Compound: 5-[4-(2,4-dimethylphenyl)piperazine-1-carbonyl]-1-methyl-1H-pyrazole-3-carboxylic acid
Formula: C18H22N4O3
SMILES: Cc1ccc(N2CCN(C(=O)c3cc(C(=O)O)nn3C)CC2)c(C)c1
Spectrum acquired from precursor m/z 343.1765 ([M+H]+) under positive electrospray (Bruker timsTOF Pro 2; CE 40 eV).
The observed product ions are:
Big peaks: 153.030 [C6H5N2O3+]. Mid-size peaks: 81.045 [C4H5N2+], 98.061 [C5H8NO+], 133.089 [C9H11N+], 148.112 [C10H14N+], 176.107, 222.088 [C10H12N3O3+], 300.134 [C16H18N3O3+]. Small peaks: 109.040 [C5H5N2O+], 131.074 [C9H9N+], 132.081 [C9H10N+], 146.097 [C10H12N+], 175.123 [C11H15N2+], 188.131 [C12H16N2+], 189.139 [C12H17N2+], 196.072 [C8H10N3O3+], 325.166 [C18H21N4O2+].
Collision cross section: 192.0
